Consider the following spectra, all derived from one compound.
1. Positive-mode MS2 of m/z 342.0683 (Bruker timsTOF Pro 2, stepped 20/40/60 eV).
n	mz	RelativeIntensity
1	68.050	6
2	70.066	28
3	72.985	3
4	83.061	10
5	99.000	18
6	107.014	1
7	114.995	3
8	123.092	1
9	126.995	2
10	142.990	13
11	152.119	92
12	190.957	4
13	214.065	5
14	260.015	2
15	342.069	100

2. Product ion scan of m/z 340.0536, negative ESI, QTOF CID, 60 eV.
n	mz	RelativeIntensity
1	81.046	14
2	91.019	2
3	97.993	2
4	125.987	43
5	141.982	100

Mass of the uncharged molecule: 341.0610 from 342.0683 as [M+H]+; 341.0609 from 340.0536 as [M-H]-.
1. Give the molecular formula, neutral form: C14H16ClN3O3S
2. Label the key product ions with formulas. from the [M+H]+ precursor, 152.119 C8H14N3+, 99.000 C5H4Cl+, 83.061 C4H7N2+, 70.066 C4H8N+, 68.050 C4H6N+
3. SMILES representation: Cc1cnn(C2CCN(S(=O)(=O)c3cccc(Cl)c3O)C2)c1
4. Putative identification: 2-chloro-6-{[3-(4-methyl-1H-pyrazol-1-yl)pyrrolidin-1-yl]sulfonyl}phenol
